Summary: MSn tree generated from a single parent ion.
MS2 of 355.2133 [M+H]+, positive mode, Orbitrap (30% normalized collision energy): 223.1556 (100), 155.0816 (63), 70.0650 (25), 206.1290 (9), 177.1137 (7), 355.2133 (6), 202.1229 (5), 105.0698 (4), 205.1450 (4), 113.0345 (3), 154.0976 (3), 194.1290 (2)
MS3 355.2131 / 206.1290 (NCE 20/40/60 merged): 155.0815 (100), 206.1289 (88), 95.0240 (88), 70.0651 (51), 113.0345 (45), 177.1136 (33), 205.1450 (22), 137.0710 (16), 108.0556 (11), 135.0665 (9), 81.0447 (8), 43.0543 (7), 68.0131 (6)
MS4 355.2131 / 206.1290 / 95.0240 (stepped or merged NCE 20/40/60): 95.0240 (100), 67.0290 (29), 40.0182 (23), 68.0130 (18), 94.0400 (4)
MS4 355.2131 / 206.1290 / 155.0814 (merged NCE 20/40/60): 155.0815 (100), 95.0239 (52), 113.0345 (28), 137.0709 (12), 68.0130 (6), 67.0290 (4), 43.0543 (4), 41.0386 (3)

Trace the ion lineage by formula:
C20H27N4O2+, minus C9H11NO gives C11H16N3O+, minus C7H13N gives C4H3N2O+
FORMULA: C20H26N4O2
SMILES: CC(C)n1cnc(C(=O)NC2CCN(C(=O)CCc3ccccc3)C2)c1
